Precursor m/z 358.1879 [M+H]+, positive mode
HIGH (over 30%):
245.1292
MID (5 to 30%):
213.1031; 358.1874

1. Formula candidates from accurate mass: C18H23N5O3 (+1.5 ppm), C16H25F2N5S (+2.1 ppm), C15H30ClF2N3S (-3.0 ppm), C11H28N5O6P (+8.1 ppm); 46 CHNOPSFCl formulas within 10 ppm
2. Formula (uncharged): C18H23N5O3
3. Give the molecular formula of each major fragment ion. 245.1292 C14H17N2O2+; 213.1031 C13H13N2O+
4. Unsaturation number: 10
5. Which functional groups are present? methoxy, tertiary amine, nitrile, benzene ring, pyrrolidine
6. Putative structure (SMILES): CCn1c(C2CC(OC)CN2CCOc2ccccc2C#N)n[nH]c1=O
7. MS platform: Bruker timsTOF Pro 2
8. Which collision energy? 20 eV
9. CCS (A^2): 183.0
